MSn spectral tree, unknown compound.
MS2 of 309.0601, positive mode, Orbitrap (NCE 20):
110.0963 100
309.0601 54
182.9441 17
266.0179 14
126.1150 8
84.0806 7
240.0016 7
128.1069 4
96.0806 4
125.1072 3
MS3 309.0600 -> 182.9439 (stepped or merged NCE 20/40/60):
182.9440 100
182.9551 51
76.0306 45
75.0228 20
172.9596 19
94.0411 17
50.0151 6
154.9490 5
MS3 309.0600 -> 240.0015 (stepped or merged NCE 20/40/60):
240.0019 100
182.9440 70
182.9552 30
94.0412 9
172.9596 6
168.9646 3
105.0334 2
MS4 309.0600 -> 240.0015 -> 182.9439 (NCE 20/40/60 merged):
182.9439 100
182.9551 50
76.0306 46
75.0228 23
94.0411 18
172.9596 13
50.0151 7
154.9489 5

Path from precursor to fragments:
C14H18BrN2O+ -(C7H14N2)-> C7H4BrO+
C14H18BrN2O+ -(C4H7N)-> C10H11BrNO+ -(C3H7N)-> C7H4BrO+
Ion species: [M+H]+
Anyone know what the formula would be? C14H17BrN2O
Candidate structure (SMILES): O=C(c1ccccc1Br)N1CC(N2CCCC2)C1
